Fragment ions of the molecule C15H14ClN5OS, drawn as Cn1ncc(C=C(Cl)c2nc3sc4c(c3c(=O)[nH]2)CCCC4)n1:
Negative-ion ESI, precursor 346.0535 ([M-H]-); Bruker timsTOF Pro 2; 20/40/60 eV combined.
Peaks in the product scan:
226.007 13, 254.039 17, 282.045 18, 310.077 100
